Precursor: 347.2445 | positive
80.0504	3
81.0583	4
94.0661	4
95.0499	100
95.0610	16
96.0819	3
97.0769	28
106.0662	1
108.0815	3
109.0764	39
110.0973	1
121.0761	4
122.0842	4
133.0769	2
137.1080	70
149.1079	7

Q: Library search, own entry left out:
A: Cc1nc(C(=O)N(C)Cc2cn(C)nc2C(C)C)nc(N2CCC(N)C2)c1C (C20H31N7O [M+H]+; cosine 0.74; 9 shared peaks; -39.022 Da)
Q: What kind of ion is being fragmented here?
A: [M+H]+
Q: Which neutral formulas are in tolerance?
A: C12H30N10S (-1.0 ppm), C19H30N4O2 (+1.0 ppm), C18H35ClN2O2 (-4.3 ppm), C18H34O6 (+4.9 ppm), C16H34N4O2S (-8.7 ppm); 16 CHNOPSFCl formulas within 10 ppm
Q: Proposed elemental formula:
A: C19H30N4O2
Q: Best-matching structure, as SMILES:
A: Cc1ccc(C(CNCc2cn(C)nc2C(C)C)N2CCOCC2)o1
Q: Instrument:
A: Bruker timsTOF Pro 2
Q: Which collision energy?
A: 60 eV
Q: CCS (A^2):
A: 181.3
